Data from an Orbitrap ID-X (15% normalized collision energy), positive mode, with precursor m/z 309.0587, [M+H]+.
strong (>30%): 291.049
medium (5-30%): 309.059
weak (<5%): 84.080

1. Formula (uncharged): C14H17BrN2O
2. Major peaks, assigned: 291.049 C14H16BrN2+
3. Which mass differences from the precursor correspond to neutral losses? H2O (water) to 291.049
4. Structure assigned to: (S)-(5-bromo-1H-indol-3-yl)((R)-1-methylpyrrolidin-2-yl)methanol
5. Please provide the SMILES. c1(Br)ccc2[nH]cc(C(O)C3CCCN3C)c2c1
